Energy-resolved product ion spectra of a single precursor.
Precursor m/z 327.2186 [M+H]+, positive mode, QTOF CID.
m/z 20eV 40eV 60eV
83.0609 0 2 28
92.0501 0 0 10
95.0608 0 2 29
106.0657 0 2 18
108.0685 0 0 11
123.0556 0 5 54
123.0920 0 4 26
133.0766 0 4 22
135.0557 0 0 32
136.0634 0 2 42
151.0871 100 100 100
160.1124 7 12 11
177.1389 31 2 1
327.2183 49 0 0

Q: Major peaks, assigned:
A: 177.1389 C11H17N2+; 160.1124 C11H14N+; 151.0871 C8H11N2O+; 136.0634 C7H8N2O+; 135.0557 C7H7N2O+; 133.0766 C8H9N2+; 123.0920 C7H11N2+; 123.0556 C6H7N2O+
Q: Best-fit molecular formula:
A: C19H26N4O
Q: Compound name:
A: 3-methyl-N-(1-phenylpiperidin-4-yl)-5-(propan-2-yl)-1H-pyrazole-4-carboxamide
Q: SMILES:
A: Cc1n[nH]c(C(C)C)c1C(=O)NC1CCN(c2ccccc2)CC1
